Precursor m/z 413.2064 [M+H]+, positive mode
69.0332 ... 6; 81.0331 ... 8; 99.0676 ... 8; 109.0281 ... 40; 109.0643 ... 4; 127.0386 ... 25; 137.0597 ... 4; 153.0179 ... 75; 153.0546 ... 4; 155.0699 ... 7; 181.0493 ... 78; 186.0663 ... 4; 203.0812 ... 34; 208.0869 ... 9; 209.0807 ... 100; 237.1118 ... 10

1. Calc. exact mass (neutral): 412.1998
2. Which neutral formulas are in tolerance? C18H29ClN6O3 (+0.4 ppm), C23H28N2O5 (-1.7 ppm), C14H30FN6O5P (-2.0 ppm); 49 CHNOPSFCl formulas within 5 ppm
3. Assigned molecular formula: C23H28N2O5
4. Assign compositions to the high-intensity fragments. 237.1118 C13H17O4+, 209.0807 C11H13O4+, 203.0812 C11H11N2O2+
5. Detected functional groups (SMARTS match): amide; lactam; benzene ring
6. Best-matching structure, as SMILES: CCOc1cc(C(=O)Nc2cccc(N3CCCC3=O)c2)cc(OCC)c1OCC
7. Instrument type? Orbitrap ID-X
8. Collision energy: NCE 60%
